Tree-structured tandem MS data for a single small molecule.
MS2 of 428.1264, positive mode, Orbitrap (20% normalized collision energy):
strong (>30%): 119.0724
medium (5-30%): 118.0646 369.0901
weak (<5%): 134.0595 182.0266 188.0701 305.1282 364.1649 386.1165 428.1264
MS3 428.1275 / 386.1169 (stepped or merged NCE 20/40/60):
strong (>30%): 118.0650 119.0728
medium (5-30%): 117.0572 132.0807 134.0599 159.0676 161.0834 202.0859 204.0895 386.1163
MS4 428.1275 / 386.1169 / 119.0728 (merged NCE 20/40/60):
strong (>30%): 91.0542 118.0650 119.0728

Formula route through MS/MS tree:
C21H22N3O5S+, minus C2H2O gives C19H20N3O4S+, minus C11H11N2O4S gives C8H9N+
- Which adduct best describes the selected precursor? [M+H]+
- Elemental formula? C21H21N3O5S
- Can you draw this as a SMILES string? COc1ccc(-c2c(C)noc2NC(C)=O)cc1S(=O)(=O)N1CCc2ccccc21
- Compound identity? N-{4-[3-(2,3-DIHYDRO-1H-INDOLE-1-SULFONYL)-4-METHOXYPHENYL]-3-METHYL-1,2-OXAZOL-5-YL}ACETAMIDE
